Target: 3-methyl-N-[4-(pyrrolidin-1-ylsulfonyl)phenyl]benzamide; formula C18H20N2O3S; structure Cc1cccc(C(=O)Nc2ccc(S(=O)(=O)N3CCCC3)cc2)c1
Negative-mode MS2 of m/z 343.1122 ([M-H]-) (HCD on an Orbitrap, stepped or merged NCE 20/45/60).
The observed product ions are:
#mass,Abundance,Ion
92.050,0.05,C6H6N-
122.024,0.25,
209.084,0.72,C14H11NO-
225.079,0.12,
343.111,1.00,C18H19N2O3S-
